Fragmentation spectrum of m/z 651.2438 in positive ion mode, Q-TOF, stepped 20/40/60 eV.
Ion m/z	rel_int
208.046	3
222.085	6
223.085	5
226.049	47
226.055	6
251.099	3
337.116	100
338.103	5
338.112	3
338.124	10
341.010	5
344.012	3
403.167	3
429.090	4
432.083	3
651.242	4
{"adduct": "[2M+Na]+", "neutral_mass": "314.1267", "formula": "C17H18N2O4", "fragments": "337.116 C17H18N2NaO4+; 223.085 C12H12N2NaO+", "rdbe": "10", "smiles": "C1CCCC(C(=O)O)N1C(=O)Cn1ccc(=O)c2ccccc21", "name": "(2R)-1-[2-(4-oxo-1,4-dihydroquinolin-1-yl)acetyl]piperidine-2-carboxylic acid"}
